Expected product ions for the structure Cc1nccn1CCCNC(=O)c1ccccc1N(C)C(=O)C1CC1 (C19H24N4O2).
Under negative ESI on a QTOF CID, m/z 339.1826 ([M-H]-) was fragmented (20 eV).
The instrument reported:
81.0455 , 7 "C4H5N2-"
85.0301 , 6
106.0664 , 9 "C7H8N-"
174.0929 , 35 "C11H12NO-"
200.0714 , 14 "C12H10NO2-"
206.1297 , 8
271.1574 , 54 "C15H19N4O-"
339.1838 , 100 "C19H23N4O2-"
Collision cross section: 184.2
